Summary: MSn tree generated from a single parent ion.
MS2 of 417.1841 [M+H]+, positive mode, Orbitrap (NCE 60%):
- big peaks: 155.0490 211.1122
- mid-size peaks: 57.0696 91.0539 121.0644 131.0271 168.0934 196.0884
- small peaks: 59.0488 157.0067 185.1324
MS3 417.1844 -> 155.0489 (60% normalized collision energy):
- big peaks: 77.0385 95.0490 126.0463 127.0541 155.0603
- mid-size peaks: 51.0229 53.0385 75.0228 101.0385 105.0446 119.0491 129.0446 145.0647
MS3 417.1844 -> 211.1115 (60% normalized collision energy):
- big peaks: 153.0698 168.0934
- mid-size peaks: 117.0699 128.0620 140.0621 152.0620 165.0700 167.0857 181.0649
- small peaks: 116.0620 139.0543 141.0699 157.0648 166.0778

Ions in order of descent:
C22H29N2O4S+ -(C7H14N2O3S)-> C15H15O+
- Which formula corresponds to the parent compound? C22H28N2O4S
- Assigned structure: c1cc(C(C)(C)C)ccc1C1C(C(=O)OCCOC)=C(C)N=C2SC(C)C(=O)N21
